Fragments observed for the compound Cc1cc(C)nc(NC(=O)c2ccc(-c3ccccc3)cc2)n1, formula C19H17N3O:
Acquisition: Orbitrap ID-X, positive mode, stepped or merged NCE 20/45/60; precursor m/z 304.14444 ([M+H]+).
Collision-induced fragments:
125.07103 11
152.06267 14 C12H8+
153.07034 46 C12H9+
171.08109 3
181.06522 100 C13H9O+
286.13443 5 C19H16N3+
304.14454 91 C19H18N3O+
